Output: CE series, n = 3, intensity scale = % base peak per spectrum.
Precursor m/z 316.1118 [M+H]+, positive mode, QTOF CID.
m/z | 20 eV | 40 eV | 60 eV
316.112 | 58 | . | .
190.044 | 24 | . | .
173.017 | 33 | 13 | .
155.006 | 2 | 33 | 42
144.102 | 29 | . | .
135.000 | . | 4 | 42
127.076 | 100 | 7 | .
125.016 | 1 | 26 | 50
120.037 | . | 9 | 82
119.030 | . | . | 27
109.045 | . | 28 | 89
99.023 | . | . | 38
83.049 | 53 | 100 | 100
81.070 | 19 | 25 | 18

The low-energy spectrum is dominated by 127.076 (C7H11O2+), the high-energy spectrum by 83.049 (C5H7O+).
1. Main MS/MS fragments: 190.044 C8H10ClFNO+; 173.017 C8H7ClFO+; 155.006 C8H5ClF+; 144.102 C7H14NO2+; 135.000 C8H4Cl+; 127.076 C7H11O2+; 125.016 C7H6Cl+; 120.037 C8H5F+
2. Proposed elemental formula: C15H19ClFNO3
3. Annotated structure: O=C(CCC1CCOC1)NC(CO)c1ccc(Cl)c(F)c1
